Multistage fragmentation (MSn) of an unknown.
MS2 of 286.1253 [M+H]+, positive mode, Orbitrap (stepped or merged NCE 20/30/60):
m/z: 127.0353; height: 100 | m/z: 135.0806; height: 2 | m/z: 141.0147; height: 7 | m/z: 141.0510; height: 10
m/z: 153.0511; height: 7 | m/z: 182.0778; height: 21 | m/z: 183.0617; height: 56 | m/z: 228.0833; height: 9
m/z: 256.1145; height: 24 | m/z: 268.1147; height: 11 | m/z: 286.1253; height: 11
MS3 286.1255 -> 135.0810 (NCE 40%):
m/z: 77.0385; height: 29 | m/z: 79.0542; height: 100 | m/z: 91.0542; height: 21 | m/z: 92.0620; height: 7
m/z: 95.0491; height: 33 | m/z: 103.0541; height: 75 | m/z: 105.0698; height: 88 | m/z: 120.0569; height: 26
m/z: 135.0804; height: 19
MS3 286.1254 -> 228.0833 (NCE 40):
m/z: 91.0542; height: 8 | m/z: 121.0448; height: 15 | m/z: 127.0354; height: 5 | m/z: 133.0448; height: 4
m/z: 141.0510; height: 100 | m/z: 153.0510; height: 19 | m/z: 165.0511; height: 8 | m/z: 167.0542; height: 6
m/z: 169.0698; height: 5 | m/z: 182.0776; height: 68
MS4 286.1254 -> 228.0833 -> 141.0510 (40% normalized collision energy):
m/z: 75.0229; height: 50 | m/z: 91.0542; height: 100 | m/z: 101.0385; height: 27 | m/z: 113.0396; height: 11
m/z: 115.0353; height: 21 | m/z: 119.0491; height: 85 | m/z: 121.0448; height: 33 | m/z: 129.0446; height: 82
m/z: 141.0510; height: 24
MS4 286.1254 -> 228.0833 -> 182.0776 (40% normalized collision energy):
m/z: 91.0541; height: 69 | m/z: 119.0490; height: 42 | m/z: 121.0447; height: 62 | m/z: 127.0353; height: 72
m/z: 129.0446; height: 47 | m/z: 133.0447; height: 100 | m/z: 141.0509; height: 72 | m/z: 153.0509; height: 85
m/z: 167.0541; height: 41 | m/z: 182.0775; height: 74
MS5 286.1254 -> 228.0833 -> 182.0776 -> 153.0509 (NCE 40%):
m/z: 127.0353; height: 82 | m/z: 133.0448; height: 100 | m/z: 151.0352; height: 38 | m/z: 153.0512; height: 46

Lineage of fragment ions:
C14H18F2NO3+ -(C3H6O)-> C11H12F2NO2+ -(C3H5NO2)-> C8H7F2+
C14H18F2NO3+ -(C3H6O)-> C11H12F2NO2+ -(CH2O2)-> C10H10F2N+ -(CH3N)-> C9H7F2+
1. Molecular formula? C14H17F2NO3
2. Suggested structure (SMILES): CCOC(=O)CNC1CCOC1c1ccc(F)c(F)c1
